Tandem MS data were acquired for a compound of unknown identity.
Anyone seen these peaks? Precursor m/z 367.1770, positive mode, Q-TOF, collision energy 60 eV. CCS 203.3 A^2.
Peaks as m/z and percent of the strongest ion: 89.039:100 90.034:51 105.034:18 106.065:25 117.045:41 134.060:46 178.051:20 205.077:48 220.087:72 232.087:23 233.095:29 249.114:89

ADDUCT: [M+H]+
FORMULA: C20H22N4O3
SMILES: CC(C)(C)OC(=O)NCc1ccc(C(=O)Nc2cccc3cn[nH]c23)cc1
